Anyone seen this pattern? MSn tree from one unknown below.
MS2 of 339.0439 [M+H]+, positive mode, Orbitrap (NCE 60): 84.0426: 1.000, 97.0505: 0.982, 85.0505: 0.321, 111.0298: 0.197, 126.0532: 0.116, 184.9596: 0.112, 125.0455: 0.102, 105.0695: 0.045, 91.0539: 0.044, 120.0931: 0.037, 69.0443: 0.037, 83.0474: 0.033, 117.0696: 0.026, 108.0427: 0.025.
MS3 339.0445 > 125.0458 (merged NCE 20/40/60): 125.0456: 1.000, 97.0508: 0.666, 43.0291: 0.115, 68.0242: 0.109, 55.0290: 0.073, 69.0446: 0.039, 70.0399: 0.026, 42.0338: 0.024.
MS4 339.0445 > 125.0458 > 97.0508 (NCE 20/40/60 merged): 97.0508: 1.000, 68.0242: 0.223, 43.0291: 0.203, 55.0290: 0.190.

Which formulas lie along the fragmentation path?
C13H16BrN4O2+ -(C9H11BrO)-> C4H5N4O+ -(CO)-> C3H5N4+
- Based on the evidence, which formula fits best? C13H15BrN4O2
- Any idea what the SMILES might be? CC(C)c1ccc(OCC(=O)Nc2ncn[nH]2)c(Br)c1
